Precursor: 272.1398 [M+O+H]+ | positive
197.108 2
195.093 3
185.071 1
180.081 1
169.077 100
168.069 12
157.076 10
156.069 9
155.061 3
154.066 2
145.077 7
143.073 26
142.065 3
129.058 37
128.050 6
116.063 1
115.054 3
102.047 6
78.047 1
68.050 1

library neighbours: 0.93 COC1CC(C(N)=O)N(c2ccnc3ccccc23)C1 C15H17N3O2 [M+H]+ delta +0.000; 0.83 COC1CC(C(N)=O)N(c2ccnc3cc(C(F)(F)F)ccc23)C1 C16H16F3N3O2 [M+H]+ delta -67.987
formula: C15H17N3O
fragments: 169.077 C11H9N2+, 168.069 C11H8N2+, 157.076 C10H9N2+, 156.069 C10H8N2+, 129.058 C9H7N+
smiles: O=C(CN1CCCC1)Nc1cnc2ccccc2c1
instrument: Bruker timsTOF Pro 2
collision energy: 60 eV
ccs: 159.4
